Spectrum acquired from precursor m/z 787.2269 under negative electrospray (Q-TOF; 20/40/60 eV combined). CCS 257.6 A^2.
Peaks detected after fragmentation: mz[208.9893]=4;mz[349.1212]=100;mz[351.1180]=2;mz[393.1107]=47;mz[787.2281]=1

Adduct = [2M-H]-
Formula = C16H21F3N2O4S
Precursor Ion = C32H41F6N4O8S2-
